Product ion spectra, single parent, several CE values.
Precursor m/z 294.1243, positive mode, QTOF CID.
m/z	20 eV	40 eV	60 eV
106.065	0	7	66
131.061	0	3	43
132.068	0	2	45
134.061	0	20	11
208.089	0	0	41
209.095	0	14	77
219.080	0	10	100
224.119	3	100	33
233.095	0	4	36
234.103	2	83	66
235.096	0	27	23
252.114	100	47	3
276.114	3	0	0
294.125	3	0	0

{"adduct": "[M+H]+", "fragments": "252.114 C15H14N3O+; 234.103 C15H12N3+; 224.119 C14H14N3+; 208.089 C13H10N3+; 134.061 C8H8NO+; 131.061 C8H7N2+; 106.065 C7H8N+", "formula": "C17H15N3O2", "smiles": "CC(=O)Nc1cc(C)ccc1-c1nc2ccccc2nc1O", "name": "N-[2-(3-hydroxyquinoxalin-2-yl)-5-methylphenyl]acetamide"}
